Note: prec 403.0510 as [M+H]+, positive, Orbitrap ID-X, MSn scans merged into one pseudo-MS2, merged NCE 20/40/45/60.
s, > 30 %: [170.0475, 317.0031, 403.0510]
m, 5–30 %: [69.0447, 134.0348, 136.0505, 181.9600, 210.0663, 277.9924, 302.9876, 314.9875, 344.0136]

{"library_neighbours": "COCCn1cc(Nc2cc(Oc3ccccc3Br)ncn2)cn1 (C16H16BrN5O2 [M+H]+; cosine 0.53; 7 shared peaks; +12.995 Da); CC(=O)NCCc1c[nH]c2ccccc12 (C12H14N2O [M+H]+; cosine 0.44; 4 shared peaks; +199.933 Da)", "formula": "C16H15BrN6O2", "fragments": "344.0136 C14H11BrN5O+, 314.9875 C13H8BrN4O+, 170.0475 C10H6N2O+, 136.0505 C6H6N3O+, 69.0447 C3H5N2+", "smiles": "CNC(=O)Cn1cc(Nc2cc(Oc3ccccc3Br)ncn2)cn1"}
